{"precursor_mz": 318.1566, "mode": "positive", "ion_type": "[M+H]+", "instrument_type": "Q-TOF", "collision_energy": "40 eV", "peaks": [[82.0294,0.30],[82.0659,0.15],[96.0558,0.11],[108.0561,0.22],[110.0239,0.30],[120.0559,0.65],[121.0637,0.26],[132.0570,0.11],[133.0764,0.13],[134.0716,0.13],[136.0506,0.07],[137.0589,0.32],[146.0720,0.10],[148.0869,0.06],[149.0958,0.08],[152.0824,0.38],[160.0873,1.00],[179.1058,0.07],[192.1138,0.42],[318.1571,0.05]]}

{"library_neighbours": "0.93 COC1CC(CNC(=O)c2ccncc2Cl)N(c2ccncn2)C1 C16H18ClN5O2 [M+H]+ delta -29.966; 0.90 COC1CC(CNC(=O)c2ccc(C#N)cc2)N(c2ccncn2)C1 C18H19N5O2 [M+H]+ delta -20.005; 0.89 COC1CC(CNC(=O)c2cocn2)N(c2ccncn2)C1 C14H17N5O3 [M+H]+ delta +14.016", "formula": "C15H19N5O3", "smiles": "COC1CC(CNC(=O)c2cc(C)no2)N(c2ccncn2)C1"}
